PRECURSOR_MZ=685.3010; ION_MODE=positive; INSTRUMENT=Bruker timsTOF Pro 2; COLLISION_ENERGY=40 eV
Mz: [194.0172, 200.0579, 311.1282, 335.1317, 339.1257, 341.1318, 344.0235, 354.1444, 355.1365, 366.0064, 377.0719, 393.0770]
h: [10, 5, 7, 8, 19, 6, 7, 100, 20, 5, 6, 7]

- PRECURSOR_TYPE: [2M+Na]+
- Formula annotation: C15H18FN7O
- What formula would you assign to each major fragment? 354.1444 C15H18FN7NaO+
- Record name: N-[(5-butyl-1,2,4-oxadiazol-3-yl)methyl]-4-fluoro-3-(5-methyl-1H-1,2,3,4-tetrazol-1-yl)aniline
- What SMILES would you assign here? CCCCc1nc(CNc2ccc(F)c(-n3nnnc3C)c2)no1
